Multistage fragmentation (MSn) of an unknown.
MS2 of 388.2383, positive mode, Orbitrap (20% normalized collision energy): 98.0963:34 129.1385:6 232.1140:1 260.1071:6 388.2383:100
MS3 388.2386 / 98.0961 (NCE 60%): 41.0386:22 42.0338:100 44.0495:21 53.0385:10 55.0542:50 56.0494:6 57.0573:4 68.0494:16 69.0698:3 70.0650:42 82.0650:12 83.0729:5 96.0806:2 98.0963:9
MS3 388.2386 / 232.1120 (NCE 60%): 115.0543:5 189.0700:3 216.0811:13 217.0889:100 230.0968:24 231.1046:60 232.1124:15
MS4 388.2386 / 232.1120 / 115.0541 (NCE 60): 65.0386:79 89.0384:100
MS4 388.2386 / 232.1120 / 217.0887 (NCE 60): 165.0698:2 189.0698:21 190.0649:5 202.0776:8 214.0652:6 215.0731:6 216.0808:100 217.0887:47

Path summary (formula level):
C25H30N3O+, minus C19H18N2O gives C6H12N+
C25H30N3O+, minus C8H16N2O gives C17H14N+, minus CH3 gives C16H11N+
Which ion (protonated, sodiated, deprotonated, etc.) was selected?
[M+H]+
What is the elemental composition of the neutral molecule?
C25H29N3O
Tentative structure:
Cc1nc2ccccc2c(-c2ccccc2)c1CC(=O)N(C)C1CCN(C)CC1
